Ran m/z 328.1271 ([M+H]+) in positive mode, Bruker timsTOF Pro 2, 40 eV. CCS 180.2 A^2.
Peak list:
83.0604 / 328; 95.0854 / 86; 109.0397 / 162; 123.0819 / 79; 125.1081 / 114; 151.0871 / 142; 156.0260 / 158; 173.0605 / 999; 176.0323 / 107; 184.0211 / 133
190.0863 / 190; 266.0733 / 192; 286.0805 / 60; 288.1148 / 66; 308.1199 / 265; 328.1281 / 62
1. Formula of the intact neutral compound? C15H16F3N3O2
2. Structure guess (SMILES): CC(C)c1cc(C(=O)Nc2ccc(O)c(C(F)(F)F)c2)n(C)n1
3. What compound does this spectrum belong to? N-[4-hydroxy-3-(trifluoromethyl)phenyl]-1-methyl-3-(propan-2-yl)-1H-pyrazole-5-carboxamide
